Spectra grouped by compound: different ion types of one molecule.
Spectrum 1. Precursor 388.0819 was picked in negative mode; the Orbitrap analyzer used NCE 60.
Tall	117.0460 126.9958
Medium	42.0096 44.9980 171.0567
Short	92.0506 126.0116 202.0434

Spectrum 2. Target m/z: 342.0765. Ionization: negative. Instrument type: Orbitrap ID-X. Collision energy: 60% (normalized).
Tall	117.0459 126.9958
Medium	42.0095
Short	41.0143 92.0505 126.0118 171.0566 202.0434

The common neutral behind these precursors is 343.0837 from 388.0819 as [M+HCOO]-, 343.0838 from 342.0765 as [M-H]-.
1. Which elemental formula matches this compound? C16H14ClN5O2
2. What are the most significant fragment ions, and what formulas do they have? from the [M+HCOO]- precursor, 126.9958 C6H4ClO-
3. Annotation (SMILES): O=C(COc1ccc(Cl)cc1)NCc1nnnn1-c1ccccc1
